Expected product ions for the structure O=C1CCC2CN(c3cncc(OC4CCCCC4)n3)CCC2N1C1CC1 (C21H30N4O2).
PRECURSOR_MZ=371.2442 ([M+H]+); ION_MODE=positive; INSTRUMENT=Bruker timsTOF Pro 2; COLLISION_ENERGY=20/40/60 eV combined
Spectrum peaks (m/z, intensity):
[82.066=4% (C5H8N+) | 95.025=21% (C4H3N2O+) | 110.061=7% (C6H8NO+) | 122.036=12% (C5H4N3O+) | 124.051=6% (C5H6N3O+) | 150.067=100% (C7H8N3O+) | 152.108=44% (C9H14NO+) | 176.083=5% (C9H10N3O+) | 188.083=4% (C10H10N3O+) | 190.098=12% (C10H12N3O+) | 204.114=3% (C11H14N3O+) | 232.109=6% (C12H14N3O2+) | 232.145=4% (C13H18N3O+) | 289.167=56% (C15H21N4O2+) | 371.245=46% (C21H31N4O2+)]
Collision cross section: 195.8
